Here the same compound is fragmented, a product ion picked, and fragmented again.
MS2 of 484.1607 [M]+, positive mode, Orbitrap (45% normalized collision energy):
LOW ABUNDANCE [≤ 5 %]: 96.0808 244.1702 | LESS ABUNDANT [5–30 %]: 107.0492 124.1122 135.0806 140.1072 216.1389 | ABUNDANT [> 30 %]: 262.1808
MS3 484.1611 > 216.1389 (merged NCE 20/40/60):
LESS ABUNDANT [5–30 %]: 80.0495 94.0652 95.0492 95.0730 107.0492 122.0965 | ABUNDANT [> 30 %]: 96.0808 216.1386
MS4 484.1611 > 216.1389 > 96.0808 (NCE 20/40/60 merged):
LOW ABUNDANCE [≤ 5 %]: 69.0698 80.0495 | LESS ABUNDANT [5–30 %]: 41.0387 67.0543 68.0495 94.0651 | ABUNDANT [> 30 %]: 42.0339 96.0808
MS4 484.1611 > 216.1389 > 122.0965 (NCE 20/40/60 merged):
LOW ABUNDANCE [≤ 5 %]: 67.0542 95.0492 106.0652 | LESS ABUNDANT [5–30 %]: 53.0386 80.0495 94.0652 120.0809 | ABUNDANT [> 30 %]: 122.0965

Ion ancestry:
C26H30NO4S2+ -(C12H12O3S2)-> C14H18NO+ -(C8H8O)-> C6H10N+
C26H30NO4S2+ -(C12H12O3S2)-> C14H18NO+ -(C6H6O)-> C8H12N+
{"formula": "C26H30NO4S2+", "class": "Quinuclidines", "smiles": "O=C(OC1C[N+]2(CCCOc3ccccc3)CCC1CC2)C(O)(c1cccs1)c1cccs1", "name": "Aclidinium"}
